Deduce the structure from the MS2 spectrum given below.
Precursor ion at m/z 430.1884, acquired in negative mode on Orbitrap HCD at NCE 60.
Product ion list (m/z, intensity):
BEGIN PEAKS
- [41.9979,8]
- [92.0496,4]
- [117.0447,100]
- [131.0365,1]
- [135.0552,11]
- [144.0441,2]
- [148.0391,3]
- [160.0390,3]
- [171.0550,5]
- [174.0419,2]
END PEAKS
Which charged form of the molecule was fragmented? [M-H]-
Elemental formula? C24H25N5O3
2D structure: N#Cc1ccc(CN2CCC(NC(=O)CC3NC(=O)c4ccccc4NC3=O)CC2)cc1
